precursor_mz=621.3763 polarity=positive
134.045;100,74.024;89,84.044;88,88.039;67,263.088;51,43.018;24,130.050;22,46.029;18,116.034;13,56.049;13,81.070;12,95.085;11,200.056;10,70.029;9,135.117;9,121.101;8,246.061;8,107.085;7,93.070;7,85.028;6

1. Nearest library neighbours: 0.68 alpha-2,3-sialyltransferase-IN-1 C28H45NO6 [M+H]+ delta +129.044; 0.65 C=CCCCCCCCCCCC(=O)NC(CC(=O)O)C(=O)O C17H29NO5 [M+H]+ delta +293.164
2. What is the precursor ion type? [M+H]+
3. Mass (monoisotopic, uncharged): 620.3673
4. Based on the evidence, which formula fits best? C33H52N2O9
5. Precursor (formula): C33H53N2O9+
6. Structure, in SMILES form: CC(CCC(=O)O)C1CCC2C3CCC4CC(OC(=O)C(CC(=O)O)NC(=O)CCC(N)C(=O)O)CCC4(C)C3CCC12C
7. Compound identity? GSTO-IN-2
8. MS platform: Orbitrap ID-X, MSn scans merged into one pseudo-MS2
9. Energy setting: merged NCE 20/30/40/60
